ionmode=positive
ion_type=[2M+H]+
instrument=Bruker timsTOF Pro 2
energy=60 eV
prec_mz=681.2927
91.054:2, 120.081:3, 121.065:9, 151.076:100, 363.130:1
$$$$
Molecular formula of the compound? C19H20N2O4. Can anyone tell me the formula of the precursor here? C38H41N4O8+. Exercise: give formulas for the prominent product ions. 151.076 C9H11O2+, 121.065 C8H9O+. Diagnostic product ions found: 121.065 = methoxybenzyl. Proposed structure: COc1ccc(CNC(=O)C2CC(=O)Nc3ccccc32)c(OC)c1.
